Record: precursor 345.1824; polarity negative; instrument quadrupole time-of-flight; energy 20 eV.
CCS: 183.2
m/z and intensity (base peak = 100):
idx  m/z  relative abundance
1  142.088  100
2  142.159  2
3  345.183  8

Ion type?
[M-H]-
Empirical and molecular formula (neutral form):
C19H26N2O4
State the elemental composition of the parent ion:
C19H25N2O4-
Main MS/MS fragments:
142.088 C7H12NO2-
RDBE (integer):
8
Please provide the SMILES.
CC1CC(C(=O)O)CN(C(=O)NCc2ccccc2OCC2CC2)C1
Name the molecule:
1-({[2-(cyclopropylmethoxy)phenyl]methyl}carbamoyl)-5-methylpiperidine-3-carboxylic acid
